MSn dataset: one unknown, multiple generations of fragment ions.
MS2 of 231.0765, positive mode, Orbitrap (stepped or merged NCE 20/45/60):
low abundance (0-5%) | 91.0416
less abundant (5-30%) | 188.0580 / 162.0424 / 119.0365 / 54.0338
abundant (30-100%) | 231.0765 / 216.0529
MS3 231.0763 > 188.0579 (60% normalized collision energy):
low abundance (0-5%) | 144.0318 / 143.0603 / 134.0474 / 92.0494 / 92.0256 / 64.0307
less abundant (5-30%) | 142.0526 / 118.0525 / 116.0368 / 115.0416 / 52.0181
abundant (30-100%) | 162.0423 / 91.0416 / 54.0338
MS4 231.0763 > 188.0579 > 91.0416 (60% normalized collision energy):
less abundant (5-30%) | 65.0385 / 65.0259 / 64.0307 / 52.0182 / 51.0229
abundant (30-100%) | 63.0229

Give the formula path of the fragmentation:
C12H11N2O3+ -(C2H3O)-> C10H8N2O2+
1. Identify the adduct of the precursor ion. [M+H]+
2. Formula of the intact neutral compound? C12H10N2O3
3. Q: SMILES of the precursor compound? COc1ccccc1-c1ncc(C(=O)O)cn1
